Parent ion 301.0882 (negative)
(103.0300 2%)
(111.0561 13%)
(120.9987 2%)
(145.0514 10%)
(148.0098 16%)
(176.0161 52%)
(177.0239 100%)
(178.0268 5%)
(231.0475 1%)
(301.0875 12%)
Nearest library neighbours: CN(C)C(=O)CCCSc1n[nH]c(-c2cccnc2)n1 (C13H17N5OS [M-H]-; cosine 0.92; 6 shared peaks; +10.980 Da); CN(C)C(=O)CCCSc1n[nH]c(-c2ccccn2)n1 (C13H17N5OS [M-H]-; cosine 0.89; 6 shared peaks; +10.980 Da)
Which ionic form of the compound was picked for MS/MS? [M-H]-
Formula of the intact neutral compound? C13H14N6OS
Main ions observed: 177.0239 C7H5N4S-, 145.0514 C7H5N4-, 111.0561 C5H7N2O-
functional_groups: thioether; pyridine
Deduced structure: CC(C)c1nc(CSc2n[nH]c(-c3cccnc3)n2)no1
Instrument: Bruker timsTOF Pro 2
Energy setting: stepped 20/40/60 eV
CCS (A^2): 174.9
